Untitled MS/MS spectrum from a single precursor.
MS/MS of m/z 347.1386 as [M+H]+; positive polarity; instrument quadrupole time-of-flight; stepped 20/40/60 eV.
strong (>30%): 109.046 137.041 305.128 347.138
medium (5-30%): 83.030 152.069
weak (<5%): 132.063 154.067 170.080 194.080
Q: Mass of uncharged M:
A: 346.1304
Q: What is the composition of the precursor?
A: C16H19F4N2O2+
Q: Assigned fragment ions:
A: 305.128 C14H17F4N2O+, 152.069 C6H9F3N+
Q: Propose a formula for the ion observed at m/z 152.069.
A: C6H9F3N+
Q: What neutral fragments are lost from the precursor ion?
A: C2H2O (ketene) to 305.128
Q: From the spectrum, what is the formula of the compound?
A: C16H18F4N2O2
Q: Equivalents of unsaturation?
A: 7
Q: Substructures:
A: amide, benzene ring, piperidine, trifluoromethyl, aryl fluoride
Q: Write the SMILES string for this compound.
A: CC(=O)N1CC(NC(=O)c2ccc(C)c(F)c2)CCC1C(F)(F)F
